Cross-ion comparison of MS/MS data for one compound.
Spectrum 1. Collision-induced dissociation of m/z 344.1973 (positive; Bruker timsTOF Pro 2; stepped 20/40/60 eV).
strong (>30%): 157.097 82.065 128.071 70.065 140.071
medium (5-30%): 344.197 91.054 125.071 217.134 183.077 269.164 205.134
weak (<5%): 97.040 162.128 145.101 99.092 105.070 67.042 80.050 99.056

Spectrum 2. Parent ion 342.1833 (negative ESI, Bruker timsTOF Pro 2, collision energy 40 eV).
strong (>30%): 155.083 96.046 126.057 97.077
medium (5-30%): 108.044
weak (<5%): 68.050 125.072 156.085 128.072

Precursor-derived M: 343.1900 from 344.1973 as [M+H]+, 343.1906 from 342.1833 as [M-H]-.
Question: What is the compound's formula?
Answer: C19H25N3O3
Question: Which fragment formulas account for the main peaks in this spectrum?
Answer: from the [M+H]+ precursor, 157.097 C7H13N2O2+; 140.071 C7H10NO2+; 128.071 C6H10NO2+; 82.065 C5H8N+; 70.065 C4H8N+
Question: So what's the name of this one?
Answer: 3-oxo-N-[(3-phenylcyclobutyl)methyl]-1-oxa-4,8-diazaspiro[4.5]decane-8-carboxamide
Question: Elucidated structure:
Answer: O=C1COC2(CCN(C(=O)NCC3CC(c4ccccc4)C3)CC2)N1
